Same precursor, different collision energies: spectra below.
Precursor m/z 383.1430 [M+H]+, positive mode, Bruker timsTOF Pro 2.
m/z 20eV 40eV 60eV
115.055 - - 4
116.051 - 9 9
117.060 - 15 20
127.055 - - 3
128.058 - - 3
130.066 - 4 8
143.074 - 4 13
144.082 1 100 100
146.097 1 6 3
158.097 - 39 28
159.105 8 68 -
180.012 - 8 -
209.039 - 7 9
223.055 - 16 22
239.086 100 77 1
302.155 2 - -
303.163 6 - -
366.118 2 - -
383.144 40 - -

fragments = 159.105 C11H13N+; 158.097 C11H12N+; 144.082 C10H10N+; 143.074 C10H9N+
formula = C21H22N2O3S
name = 2-methyl-1-[2-(naphthalen-1-yloxy)ethyl]-2,3-dihydro-1H-indole-5-sulfonamide
smiles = c1cc2c(cc1S(N)(=O)=O)CC(C)N2CCOc1cccc2ccccc12
